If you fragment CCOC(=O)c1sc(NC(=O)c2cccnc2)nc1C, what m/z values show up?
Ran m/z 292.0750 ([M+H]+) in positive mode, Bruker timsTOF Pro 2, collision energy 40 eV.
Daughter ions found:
m/z: 78.034; 80.050; 96.045; 105.045; 106.029; 131.025; 141.012; 147.056; 148.051; 174.068; 177.013; 179.028; 185.002; 185.060; 203.027; 218.039; 221.038; 246.034; 247.018; 264.044
Int.: 20; 100; 2; 3; 30; 2; 7; 3; 2; 4; 4; 8; 26; 6; 6; 15; 7; 3; 5; 24
annotation: C5H4N+; C5H6N+; -; C6H5N2+; C6H4NO+; -; C5H5N2OS+; -; -; -; -; -; C6H5N2O3S+; -; C10H7N2OS+; C10H8N3OS+; -; C11H8N3O2S+; C11H7N2O3S+; C11H10N3O3S+
Ion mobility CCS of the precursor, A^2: 171.8
